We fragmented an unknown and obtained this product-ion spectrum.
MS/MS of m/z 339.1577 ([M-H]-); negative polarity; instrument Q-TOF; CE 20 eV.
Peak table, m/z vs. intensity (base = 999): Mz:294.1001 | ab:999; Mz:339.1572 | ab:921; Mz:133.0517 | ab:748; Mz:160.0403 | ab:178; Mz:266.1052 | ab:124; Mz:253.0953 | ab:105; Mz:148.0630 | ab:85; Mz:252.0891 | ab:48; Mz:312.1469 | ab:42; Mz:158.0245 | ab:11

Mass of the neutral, [M-H]- basis: 339.1577 + 1.0073 = 340.1650 Da
Candidate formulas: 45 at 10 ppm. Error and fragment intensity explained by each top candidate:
C17H20N6O2 +0.6 ppm, 100%
C17H28N2OS2 +2.0 ppm, 100%
C12H21ClN10 +3.1 ppm, 96%
C16H24N2O6 +4.5 ppm, 100%
NOTE: C17H20N6O2 and C16H24N2O6 tie on coverage -> reporting C17H20N6O2 (+0.6 ppm, RDBE 11)
Sub-formulas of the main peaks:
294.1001 C15H12N5O2-, loss of dimethylamine or ethylamine (C2H7N)
266.1052 C14H12N5O-, loss of C3H7NO
252.0891 C13H10N5O-, loss of C4H9NO
160.0403 C9H6NO2-, loss of C8H13N5
148.0630 C6H6N5-, loss of C11H13NO2
133.0517 C6H5N4-, loss of C11H14N2O2
Note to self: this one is Cc1nc2ccc(NCc3cccc(OCC(=O)N(C)C)c3)nn2n1, C17H20N6O2.
